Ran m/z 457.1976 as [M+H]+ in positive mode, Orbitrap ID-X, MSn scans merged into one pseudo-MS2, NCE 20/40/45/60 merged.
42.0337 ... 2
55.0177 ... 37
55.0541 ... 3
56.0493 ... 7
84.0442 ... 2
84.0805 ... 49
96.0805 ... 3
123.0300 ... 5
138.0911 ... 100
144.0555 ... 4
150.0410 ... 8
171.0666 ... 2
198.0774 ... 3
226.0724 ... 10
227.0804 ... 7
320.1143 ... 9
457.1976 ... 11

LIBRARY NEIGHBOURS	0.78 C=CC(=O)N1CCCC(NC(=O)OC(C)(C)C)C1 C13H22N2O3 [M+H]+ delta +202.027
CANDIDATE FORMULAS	C18H33ClF4O6 (+0.3 ppm), C25H24N6O3 (-1.5 ppm), C14H29FN8O6S (-2.5 ppm), C12H28F4N8O4S (+2.8 ppm), C16H32N4O9S (+2.9 ppm); 107 CHNOPSFCl formulas within 5 ppm
FORMULA	C25H24N6O3
PRECURSOR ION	C25H25N6O3+
FRAGMENTS	138.0911 C8H12NO+; 84.0805 C5H10N+; 55.0177 C3H3O+
SMILES	C=CC(=O)N1CCCC(n2c(=O)n(-c3ccc(Oc4ccccc4)cc3)c3c(N)ncnc32)C1
